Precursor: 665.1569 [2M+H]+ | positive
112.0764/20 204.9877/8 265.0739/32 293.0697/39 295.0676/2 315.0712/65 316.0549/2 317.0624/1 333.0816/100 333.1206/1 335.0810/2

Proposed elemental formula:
C14H15ClF2N2O3
Major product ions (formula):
265.0739 C13H14ClN2O2+; 112.0764 C6H10NO+
RDBE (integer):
7
Identify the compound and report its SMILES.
O=C1CCCC(CNC(=O)c2cc(Cl)ccc2OC(F)F)N1
Instrument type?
Bruker timsTOF Pro 2
Collision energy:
40 eV
CCS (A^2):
231.0
